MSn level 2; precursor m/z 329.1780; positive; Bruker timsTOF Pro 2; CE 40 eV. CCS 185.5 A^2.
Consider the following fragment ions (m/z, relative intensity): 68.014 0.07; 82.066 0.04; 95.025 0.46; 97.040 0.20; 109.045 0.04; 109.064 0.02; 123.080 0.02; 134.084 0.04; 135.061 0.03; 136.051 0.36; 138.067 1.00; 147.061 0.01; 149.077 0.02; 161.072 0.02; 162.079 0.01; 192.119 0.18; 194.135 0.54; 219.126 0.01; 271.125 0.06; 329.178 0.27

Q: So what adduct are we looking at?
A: [M+H]+
Q: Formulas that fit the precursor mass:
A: C18H21FN4O (+2.4 ppm), C14H27ClF2N2O2 (-6.7 ppm), C11H18F2N10 (+7.1 ppm), C13H28O9 (-7.9 ppm), C17H29ClN2S (-10.0 ppm); 40 CHNOPSFCl formulas within 10 ppm
Q: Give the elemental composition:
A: C18H21FN4O
Q: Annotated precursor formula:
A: C18H22FN4O+
Q: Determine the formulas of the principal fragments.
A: 194.135 C12H17FN+, 138.067 C6H8N3O+, 136.051 C6H6N3O+
Q: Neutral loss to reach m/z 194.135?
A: C6H5N3O
Q: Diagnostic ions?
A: 109.045 = fluorobenzyl
Q: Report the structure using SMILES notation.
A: c1nc(C)nc(N)c1C(=O)N1CCC(Cc2cccc(F)c2)CC1
Q: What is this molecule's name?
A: 5-{4-[(3-fluorophenyl)methyl]piperidine-1-carbonyl}-2-methylpyrimidin-4-amine
